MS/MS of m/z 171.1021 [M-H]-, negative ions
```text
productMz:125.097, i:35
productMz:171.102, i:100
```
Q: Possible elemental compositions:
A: C9H16O3 (-3.3 ppm)
Q: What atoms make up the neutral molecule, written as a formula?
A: C9H16O3
Q: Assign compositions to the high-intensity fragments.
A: 125.097 C8H13O-
Q: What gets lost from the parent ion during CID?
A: CH2O2 (formic acid (or H2O + CO)) to 125.097
Q: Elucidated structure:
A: O=C(O)C(O)CC1CCCCC1
Q: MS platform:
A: Orbitrap ID-X
Q: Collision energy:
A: stepped or merged NCE 20/30/45/60
